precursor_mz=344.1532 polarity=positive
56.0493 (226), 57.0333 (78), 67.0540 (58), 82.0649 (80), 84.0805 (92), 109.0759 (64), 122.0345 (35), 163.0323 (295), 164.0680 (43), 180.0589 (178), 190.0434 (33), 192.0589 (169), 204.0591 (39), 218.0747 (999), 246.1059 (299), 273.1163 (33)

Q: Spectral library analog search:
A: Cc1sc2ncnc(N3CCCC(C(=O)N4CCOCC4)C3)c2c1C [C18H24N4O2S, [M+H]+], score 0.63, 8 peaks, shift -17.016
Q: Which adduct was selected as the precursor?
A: [M+H]+
Q: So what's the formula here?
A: C17H21N5OS
Q: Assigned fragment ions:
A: 246.1059 C13H16N3S+, 218.0747 C11H12N3S+, 180.0589 C8H10N3S+, 163.0323 C8H7N2S+, 56.0493 C3H6N+
Q: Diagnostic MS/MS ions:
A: 84.0805 = tetrahydropyridinium (piperidine type)
Q: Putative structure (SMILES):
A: CCc1nc(C2CCCCN2c2ncnc3sc(C)c(C)c23)no1
Q: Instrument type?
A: Orbitrap ID-X
Q: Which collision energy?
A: NCE 60
